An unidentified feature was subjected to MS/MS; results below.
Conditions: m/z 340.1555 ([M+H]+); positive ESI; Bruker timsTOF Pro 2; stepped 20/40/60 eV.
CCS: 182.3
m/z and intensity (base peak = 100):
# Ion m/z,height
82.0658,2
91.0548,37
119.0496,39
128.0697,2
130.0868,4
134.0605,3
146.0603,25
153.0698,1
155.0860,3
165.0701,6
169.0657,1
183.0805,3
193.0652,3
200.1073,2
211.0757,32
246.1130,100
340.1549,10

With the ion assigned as [M+H]+, the free molecule has mass 340.1555 - 1.0073 = 339.1482.
The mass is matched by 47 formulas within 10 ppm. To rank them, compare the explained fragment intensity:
C20H21NO4 +3.4 ppm, 99%
C13H18FN7O3 +8.0 ppm, 98%
C13H21N7O2S +1.4 ppm, 97%
C14H22N5O3P +6.5 ppm, 85%
C15H22ClN5O2 +6.0 ppm, 83%
Equal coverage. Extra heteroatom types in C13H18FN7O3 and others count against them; C20H21NO4 stands (+3.4 ppm, RDBE 11).
Observed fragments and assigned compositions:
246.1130 C14H16NO3+, loss of C6H6O
211.0757 C14H11O2+, loss of C6H11NO2
165.0701 C13H9+, loss of C7H13NO4
146.0603 C9H8NO+, loss of C11H14O3
130.0868 C6H12NO2+, loss of C14H10O2
119.0496 C8H7O+, loss of C12H15NO3
91.0548 C7H7+, loss of C13H15NO4; benzyl/tropylium
Likely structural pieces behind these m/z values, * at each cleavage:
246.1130 *Cc1ccccc1C(=O)N1CCC(C(=O)O)CC1
211.0757 *C(=O)c1ccccc1COc1ccccc1
130.0868 *N1CCC(C(=O)O)CC1
119.0496 *Cc1ccccc1C(*)=O
This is 1-[2-(phenoxymethyl)benzoyl]piperidine-4-carboxylic acid (C20H21NO4): O=C(O)C1CCN(C(=O)c2ccccc2COc2ccccc2)CC1
